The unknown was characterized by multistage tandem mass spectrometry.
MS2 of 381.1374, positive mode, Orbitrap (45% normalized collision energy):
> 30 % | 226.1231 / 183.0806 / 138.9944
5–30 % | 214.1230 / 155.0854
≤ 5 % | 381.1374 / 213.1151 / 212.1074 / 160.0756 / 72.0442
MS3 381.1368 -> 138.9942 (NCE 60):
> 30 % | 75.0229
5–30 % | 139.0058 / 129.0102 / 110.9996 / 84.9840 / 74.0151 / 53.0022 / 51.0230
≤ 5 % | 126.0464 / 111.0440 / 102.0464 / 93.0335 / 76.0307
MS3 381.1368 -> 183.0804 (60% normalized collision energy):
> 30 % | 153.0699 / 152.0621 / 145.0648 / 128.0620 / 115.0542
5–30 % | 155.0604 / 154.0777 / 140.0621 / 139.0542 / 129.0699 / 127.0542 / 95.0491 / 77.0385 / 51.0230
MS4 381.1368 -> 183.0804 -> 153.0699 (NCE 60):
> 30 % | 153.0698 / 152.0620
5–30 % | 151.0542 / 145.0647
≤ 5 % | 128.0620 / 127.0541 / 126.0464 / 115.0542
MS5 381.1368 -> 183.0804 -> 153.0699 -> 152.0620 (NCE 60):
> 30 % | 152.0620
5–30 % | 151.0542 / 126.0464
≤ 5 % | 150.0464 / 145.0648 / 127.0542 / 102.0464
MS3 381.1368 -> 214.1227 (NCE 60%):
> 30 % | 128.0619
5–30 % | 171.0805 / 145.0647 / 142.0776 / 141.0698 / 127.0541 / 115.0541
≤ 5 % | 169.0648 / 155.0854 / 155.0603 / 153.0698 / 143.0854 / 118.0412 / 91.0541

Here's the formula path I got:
C22H22ClN2O2+ -(C15H18N2O)-> C7H4ClO+
C22H22ClN2O2+ -(C9H11ClN2O)-> C13H11O+ -(CH2O)-> C12H9+ -(H)-> C12H8+
C22H22ClN2O2+ -(C8H6ClNO)-> C14H16NO+
{"adduct": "[M+H]+", "formula": "C22H21ClN2O2", "smiles": "c1cc(C(=O)N2CCC(=Cc3ccc(C4=NCCO4)cc3)CC2)ccc1Cl"}
